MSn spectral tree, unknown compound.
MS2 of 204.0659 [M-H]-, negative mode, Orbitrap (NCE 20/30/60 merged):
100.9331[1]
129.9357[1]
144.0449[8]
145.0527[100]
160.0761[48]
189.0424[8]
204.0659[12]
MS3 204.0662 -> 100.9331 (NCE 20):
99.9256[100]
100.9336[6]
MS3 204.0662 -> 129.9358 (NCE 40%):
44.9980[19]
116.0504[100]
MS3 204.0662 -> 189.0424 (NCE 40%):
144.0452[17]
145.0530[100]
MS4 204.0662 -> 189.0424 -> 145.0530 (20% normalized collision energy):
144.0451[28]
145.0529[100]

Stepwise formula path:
C11H10NO3- -(CH3)-> C10H7NO3- -(CO2)-> C9H7NO-
Formula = C11H11NO3
Smiles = COc1ccc2[nH]c(C)c(C(=O)O)c2c1
